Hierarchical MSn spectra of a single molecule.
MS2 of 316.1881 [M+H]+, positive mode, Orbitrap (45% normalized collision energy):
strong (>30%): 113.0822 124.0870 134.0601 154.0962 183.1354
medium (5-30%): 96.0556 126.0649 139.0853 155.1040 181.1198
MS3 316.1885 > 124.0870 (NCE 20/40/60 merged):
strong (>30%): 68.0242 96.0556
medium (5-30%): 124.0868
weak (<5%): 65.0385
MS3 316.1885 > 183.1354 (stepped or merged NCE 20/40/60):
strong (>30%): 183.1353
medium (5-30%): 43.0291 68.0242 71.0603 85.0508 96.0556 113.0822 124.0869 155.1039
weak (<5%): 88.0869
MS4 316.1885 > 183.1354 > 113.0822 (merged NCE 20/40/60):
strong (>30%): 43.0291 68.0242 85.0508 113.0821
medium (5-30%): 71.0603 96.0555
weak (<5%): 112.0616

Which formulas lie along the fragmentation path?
C15H22N7O+ -(C8H7NO)-> C7H15N6+
Formula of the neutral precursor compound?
C15H21N7O
Canonical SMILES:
c1(NN=Cc2ccc(OC)cc2)nc(NCC)nc(NCC)n1
